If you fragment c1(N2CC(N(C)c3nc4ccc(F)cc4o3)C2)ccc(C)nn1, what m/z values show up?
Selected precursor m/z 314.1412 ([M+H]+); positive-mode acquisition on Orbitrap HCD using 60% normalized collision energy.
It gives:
(148.087;100)
(93.044;10)
(121.076;9)
(107.060;8)
(80.049;7)
(147.079;6)
(94.065;4)
(95.060;4)
(133.063;3)
(119.060;3)
(68.049;3)
(66.033;3)
(132.068;3)
(205.077;2)
(108.068;2)
(120.055;2)
